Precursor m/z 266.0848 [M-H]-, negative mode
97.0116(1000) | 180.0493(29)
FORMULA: C13H17NO3S
FRAGMENTS: 97.0116 C5H5S-
SMILES: O=C(O)C(C)CN(C(=O)c1cscc1C)C1CC1
INSTRUMENT: Bruker timsTOF Pro 2
COLLISION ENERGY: 40 eV
CCS: 162.3
